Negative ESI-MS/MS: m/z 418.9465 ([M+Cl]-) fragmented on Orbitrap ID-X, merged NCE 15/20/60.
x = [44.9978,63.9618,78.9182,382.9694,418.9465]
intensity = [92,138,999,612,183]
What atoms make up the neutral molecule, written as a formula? C14H13BrN2O4S
Which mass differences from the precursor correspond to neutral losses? ClH (hydrogen chloride) to 382.9694
What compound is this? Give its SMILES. O=C(Nc1cccc(N2CCCS2(=O)=O)c1)c1ccc(Br)o1
